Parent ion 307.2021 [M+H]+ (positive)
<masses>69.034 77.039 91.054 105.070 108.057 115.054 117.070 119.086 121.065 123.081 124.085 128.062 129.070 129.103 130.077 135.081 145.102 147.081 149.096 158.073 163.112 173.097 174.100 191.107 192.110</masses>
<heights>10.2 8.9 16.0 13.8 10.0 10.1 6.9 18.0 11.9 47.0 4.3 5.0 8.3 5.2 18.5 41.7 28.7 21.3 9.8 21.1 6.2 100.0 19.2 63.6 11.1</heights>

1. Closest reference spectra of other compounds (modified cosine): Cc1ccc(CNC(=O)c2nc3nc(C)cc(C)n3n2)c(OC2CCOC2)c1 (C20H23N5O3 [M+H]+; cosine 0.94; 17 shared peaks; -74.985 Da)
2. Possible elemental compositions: C10H26N8OS (-0.7 ppm), C17H26N2O3 (+1.6 ppm), C17H29ClF2 (+7.3 ppm), C17H26F4 (-7.3 ppm), C15H25F3N2O (+9.6 ppm); 14 CHNOPSFCl formulas within 10 ppm
3. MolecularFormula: C17H26N2O3
4. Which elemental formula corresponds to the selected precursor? C17H27N2O3+
5. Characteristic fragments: 91.054 = benzyl/tropylium
6. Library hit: 3-(butan-2-yl)-1-{[4-methyl-2-(oxolan-3-yloxy)phenyl]methyl}urea
7. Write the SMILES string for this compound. CCC(C)NC(=O)NCc1ccc(C)cc1OC1CCOC1
8. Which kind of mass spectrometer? Bruker timsTOF Pro 2
9. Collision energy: 20/40/60 eV combined
10. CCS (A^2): 171.8
